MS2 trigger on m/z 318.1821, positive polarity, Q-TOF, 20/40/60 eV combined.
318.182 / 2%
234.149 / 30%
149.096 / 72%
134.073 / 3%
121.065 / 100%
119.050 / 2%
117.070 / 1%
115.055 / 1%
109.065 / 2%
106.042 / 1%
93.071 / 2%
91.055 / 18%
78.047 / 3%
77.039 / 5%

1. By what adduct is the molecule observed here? [M+H]+
2. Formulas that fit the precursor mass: C17H23N3O3 (+2.8 ppm), C11H24N7O2P (+6.0 ppm), C12H23F4N3O2 (+6.9 ppm); 23 CHNOPSFCl formulas within 10 ppm
3. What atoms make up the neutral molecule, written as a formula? C17H23N3O3
4. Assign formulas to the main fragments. 234.149 C14H20NO2+; 149.096 C10H13O+; 121.065 C8H9O+; 91.055 C7H7+; 77.039 C6H5+
5. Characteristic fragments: 91.055 = benzyl/tropylium; 77.039 = phenyl
6. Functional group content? methoxy; tertiary amine; benzene ring; morpholine
7. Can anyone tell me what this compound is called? 4-[2-(4-methoxyphenyl)propyl]-3-(3-methyl-1,2,4-oxadiazol-5-yl)morpholine
8. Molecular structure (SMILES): C(C)(CN1CCOCC1c1nc(C)no1)c1ccc(OC)cc1
